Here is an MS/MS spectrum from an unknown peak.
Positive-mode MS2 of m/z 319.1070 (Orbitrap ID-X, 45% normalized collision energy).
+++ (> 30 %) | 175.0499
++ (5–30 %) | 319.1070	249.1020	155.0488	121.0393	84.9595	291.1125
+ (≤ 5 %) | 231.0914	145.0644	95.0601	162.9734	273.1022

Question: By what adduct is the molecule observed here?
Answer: [M+H]+
Question: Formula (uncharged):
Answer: C19H14N2O3
Question: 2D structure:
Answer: O=C1CC2c3ccccc3C1C1C(=O)N(c3cccnc3)C(=O)C21
Question: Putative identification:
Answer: 11-(3-pyridinyl)-11-azatetracyclo[6.5.2.0~2,7~.0~9,13~]pentadeca-2,4,6-triene-10,12,14-trione
